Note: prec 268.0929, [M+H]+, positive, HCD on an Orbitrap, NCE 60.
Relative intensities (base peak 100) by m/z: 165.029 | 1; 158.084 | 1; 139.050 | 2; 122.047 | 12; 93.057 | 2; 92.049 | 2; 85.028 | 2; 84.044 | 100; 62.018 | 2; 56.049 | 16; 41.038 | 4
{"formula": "C11H13N3O5", "class": "Organic acids and derivatives > Carboxylic acids and derivatives > Amino acids, peptides, and analogues", "smiles": "NC(CCC(=O)Nc1ccc([N+](=O)[O-])cc1)C(=O)O"}
